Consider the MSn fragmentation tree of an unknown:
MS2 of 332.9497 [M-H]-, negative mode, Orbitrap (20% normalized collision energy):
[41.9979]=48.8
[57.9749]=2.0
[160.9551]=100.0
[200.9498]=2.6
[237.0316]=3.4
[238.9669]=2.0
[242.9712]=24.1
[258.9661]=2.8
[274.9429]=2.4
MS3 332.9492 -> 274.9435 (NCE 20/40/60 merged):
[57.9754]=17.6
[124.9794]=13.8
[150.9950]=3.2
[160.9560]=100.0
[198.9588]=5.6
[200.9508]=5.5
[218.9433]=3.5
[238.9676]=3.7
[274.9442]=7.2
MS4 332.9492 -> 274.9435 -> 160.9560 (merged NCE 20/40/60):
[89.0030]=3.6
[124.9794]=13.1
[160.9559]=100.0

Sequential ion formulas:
C11H7Cl2N2O4S- -(C2H2O2)-> C9H5Cl2N2O2S- -(C3H2N2OS)-> C6H3Cl2O-
FORMULA: C11H8Cl2N2O4S
CLASS: Halobenzenes
SMILES: n1nc(COc2ccc(Cl)cc2Cl)oc1SCC(=O)O
